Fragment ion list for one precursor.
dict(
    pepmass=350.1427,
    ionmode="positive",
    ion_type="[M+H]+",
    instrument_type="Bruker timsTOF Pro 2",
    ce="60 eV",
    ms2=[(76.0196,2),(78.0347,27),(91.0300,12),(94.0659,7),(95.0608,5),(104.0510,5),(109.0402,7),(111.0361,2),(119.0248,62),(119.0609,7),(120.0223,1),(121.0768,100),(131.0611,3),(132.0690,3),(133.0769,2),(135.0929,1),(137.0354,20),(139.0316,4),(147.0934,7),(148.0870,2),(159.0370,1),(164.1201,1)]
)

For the [M+H]+ case the neutral comes to 350.1427 - 1.0073 = 349.1354 Da.
Accurate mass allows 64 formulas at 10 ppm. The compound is C16H17F2N5O2 (+1.1 ppm, 10 rings plus double bonds).
Going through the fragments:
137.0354 C6H5N2O2+, loss of C10H13F2N3
119.0609 C7H7N2+, loss of C9H11F2N3O2
95.0608 C5H7N2+, loss of C11H11F2N3O2
The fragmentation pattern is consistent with O=C(Nc1ccc(OC(F)F)nc1)N1CCN(c2ccccn2)CC1, formula C16H17F2N5O2.
